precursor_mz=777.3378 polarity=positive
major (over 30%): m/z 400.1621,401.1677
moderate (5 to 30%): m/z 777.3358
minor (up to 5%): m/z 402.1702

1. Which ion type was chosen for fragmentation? [2M+Na]+
2. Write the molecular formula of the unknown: C22H23N3O3
3. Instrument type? Bruker timsTOF Pro 2
4. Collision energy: 20 eV
5. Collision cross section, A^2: 266.3
